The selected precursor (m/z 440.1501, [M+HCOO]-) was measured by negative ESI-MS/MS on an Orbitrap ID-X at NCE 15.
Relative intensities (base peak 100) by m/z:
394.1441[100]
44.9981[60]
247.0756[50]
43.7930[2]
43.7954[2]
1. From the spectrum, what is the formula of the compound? C21H22ClN5O
2. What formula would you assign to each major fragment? 394.1441 C21H21ClN5O-, 247.0756 C12H12ClN4-
3. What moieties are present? urea, benzene ring, aryl chloride
4. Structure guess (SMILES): c1(Cl)ccccc1Cc1nnc2n1CCN(C(=O)NC(C)c1ccccc1)C2
